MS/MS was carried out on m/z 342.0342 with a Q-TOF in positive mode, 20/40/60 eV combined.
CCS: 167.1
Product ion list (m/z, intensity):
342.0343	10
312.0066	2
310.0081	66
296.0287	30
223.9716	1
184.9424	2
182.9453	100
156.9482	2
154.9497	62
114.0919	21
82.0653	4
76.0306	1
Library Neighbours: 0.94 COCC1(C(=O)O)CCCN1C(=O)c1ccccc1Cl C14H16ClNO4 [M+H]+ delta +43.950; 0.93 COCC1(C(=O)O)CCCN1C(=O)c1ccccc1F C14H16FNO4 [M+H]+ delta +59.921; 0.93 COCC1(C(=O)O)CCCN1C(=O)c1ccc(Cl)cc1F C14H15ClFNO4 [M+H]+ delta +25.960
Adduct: [M+H]+
Formula: C14H16BrNO4
Neutral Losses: CH4O (methanol) to 310.0081, CH2O2 (formic acid (or H2O + CO)) to 296.0287
Smiles: COCC1(C(=O)O)CCCN1C(=O)c1cccc(Br)c1
